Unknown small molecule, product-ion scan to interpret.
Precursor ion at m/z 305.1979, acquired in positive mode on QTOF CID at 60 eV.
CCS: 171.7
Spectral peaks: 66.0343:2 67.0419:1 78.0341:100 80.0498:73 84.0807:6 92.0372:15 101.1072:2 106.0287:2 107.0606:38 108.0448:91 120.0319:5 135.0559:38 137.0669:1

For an [M+H]+ ion, the uncharged species has mass 305.1979 - 1.0073 = 304.1906 Da.
formula_candidates=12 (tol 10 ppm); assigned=C16H24N4O2; error=+2.3 ppm; rdbe=7
Subformula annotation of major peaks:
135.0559 C7H7N2O+, loss of C9H18N2O
120.0319 C6H4N2O+, loss of C10H21N2O
108.0448 C6H6NO+, loss of C10H19N3O
107.0606 C6H7N2+, loss of C10H18N2O2
92.0372 C5H4N2+, loss of C11H21N2O2
84.0807 C5H10N+, loss of C11H15N3O2
80.0498 C5H6N+, loss of C11H19N3O2
78.0341 C5H4N+, loss of C11H21N3O2
Annotation: CNc1ncccc1C(=O)N1CC(C)C(NC(=O)C(C)C)C1, C16H24N4O2
